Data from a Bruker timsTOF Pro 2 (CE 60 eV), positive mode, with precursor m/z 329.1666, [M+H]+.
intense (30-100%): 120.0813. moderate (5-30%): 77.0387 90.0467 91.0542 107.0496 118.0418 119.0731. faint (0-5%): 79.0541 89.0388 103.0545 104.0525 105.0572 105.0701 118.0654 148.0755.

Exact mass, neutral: 328.1587. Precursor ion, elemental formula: C19H22FN2O2+. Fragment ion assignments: 120.0813 C8H10N+, 107.0496 C7H7O+, 91.0542 C7H7+, 90.0467 C7H6+, 77.0387 C6H5+. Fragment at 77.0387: C6H5+. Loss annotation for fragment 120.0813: C11H12FNO2. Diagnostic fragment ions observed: 91.0542 = benzyl/tropylium; 77.0387 = phenyl. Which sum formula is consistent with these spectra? C19H21FN2O2. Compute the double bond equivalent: 10. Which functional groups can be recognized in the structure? amide; tertiary amine; benzene ring; pyrrolidine; aryl fluoride. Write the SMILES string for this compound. c1(OC2CCN(Cc3ccc(C(=O)NC)cc3)C2)ccc(F)cc1.
